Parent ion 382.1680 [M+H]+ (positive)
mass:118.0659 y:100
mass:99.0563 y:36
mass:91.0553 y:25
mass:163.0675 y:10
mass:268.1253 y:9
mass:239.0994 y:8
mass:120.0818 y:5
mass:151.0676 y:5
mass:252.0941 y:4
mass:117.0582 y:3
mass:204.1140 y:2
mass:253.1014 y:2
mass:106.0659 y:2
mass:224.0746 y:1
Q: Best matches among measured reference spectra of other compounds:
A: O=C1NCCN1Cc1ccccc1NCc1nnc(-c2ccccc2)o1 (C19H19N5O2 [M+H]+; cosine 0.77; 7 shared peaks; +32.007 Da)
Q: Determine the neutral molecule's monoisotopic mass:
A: 381.1601
Q: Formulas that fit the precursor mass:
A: C20H20FN5O2 (+1.6 ppm), C19H25ClFN3O2 (-3.2 ppm), C10H27ClF2N7O2P (-3.5 ppm), C11H27Cl2F2N7O (-3.9 ppm), C13H25F2N7S2 (+6.9 ppm); 81 CHNOPSFCl formulas within 10 ppm
Q: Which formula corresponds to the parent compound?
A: C20H20FN5O2
Q: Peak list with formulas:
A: 268.1253 C16H15FN3+; 163.0675 C9H8FN2+; 99.0563 C4H7N2O+
Q: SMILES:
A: Cc1cc(-c2noc(CNc3ccccc3CN3CCNC3=O)n2)ccc1F
Q: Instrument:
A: Bruker timsTOF Pro 2
Q: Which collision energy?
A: 40 eV
Q: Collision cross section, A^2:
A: 194.7
